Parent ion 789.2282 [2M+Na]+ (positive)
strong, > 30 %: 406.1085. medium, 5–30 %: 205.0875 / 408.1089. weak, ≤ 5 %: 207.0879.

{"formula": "C21H21NO4S", "fragments": "406.1085 C21H21NNaO4S+", "smiles": "COc1ccc(OC)c(S(=O)(=O)Nc2ccccc2Cc2ccccc2)c1", "instrument": "Bruker timsTOF Pro 2", "collision_energy": "60 eV", "ccs": "263.0"}
